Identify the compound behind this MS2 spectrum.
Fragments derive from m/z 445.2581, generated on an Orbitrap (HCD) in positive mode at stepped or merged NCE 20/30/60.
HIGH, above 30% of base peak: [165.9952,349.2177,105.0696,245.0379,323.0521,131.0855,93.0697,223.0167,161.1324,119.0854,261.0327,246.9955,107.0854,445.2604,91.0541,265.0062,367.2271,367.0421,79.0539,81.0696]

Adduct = [M+H]+
Neutral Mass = 444.2512
Precursor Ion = C26H37O6+
Fragments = 349.2177 C24H29O2+, 131.0855 C10H11+, 105.0696 C8H9+
Formula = C26H36O6
Rdbe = 9
Class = Steroids and steroid derivatives / Steroid lactones
Np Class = Terpenoids; Steroids; Bufadienolides
Groups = ester; alcohol; steroid-type tetracycle
Smiles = CC(=O)OC1CC2(O)C3CCC4CC(O)CCC4(C)C3CCC2(C)C1c1ccc(=O)oc1
Name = Bufotalin
